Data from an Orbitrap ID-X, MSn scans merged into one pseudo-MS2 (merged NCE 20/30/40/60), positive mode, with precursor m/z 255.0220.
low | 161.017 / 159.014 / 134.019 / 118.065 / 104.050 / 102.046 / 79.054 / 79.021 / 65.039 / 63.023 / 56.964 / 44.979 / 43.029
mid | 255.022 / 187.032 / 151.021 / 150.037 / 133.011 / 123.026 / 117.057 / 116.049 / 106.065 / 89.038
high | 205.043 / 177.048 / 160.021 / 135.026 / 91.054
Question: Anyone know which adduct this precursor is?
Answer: [M+H-H2O]+
Question: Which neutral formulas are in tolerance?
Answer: C12H10ClFO4 (+0.5 ppm), C13H8N2O3S (-1.0 ppm), C10H12ClF3OS (+1.2 ppm), C6H11ClFN4O3P (+4.2 ppm), C13H6ClFN4 (-4.5 ppm); 24 CHNOPSFCl formulas within 5 ppm
Question: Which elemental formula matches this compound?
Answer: C13H8N2O3S
Question: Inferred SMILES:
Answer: c1sc2ncc(C(=O)O)c(=O)n2c1-c1ccccc1
